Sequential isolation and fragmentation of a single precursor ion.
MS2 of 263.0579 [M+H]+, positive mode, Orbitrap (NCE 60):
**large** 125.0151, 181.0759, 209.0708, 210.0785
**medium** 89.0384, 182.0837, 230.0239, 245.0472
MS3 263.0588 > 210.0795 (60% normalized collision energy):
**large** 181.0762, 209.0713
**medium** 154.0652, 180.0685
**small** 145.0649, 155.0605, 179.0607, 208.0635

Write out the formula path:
C13H12ClN2O2+ -(ClH2O)-> C13H10N2O+
FORMULA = C13H11ClN2O2
CLASS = Organoheterocyclic compounds > Pyridines and derivatives > Pyridinecarboxylic acids and derivatives
SMILES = Cc1c(Cl)cccc1Nc1ncccc1C(=O)O
NAME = Clonixin
